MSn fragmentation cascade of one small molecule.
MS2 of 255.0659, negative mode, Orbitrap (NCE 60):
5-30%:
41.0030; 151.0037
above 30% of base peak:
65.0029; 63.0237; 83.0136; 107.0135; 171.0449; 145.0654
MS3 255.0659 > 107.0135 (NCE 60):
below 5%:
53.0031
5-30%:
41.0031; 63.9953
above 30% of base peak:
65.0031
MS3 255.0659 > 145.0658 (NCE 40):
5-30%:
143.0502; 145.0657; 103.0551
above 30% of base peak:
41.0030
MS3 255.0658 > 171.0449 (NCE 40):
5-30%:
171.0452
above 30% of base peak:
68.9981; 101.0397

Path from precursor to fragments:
C15H11O4- -(C9H8O2)-> C6H3O2-
{"adduct": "[M-H]-", "formula": "C15H12O4", "smiles": "O=C1CC(c2ccccc2)Oc2cc(O)cc(O)c21"}
